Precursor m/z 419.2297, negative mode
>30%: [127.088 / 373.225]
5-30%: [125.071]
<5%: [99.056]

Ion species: [M+HCOO]-
What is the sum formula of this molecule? C20H30N4O3
Annotate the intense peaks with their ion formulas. 373.225 C20H29N4O3-, 127.088 C6H11N2O-, 125.071 C6H9N2O-
Connectivity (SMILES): N1(C(=O)NCC(c2cccc(OC)c2)N2CCCC2)CCCC1C(=O)NC
Instrument: Bruker timsTOF Pro 2
Collision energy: stepped 20/40/60 eV
Collision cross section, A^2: 201.7
